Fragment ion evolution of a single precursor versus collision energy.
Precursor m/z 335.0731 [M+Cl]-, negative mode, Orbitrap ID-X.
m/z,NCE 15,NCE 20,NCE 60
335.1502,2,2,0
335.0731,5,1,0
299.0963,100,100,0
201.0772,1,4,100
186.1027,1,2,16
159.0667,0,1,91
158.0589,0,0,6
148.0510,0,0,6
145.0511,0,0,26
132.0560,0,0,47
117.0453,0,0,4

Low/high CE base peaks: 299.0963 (C15H15N4OS-) / 201.0772 (C10H9N4O-).
Fragments	299.0963 C15H15N4OS-, 201.0772 C10H9N4O-, 186.1027 C11H12N3-, 159.0667 C8H7N4-, 145.0511 C7H5N4-, 132.0560 C7H6N3-
Formula	C15H16N4OS
Smiles	CC(O)(CNc1ncnc2cnccc12)Cc1ccsc1
